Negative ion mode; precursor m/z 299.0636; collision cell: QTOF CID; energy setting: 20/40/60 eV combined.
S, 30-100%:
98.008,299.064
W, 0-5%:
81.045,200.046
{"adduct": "[M-H]-", "formula": "C11H16N4O2S2", "smiles": "O=S(=O)(NC(C)(C)c1ncc(C)s1)c1cnn(C)c1"}
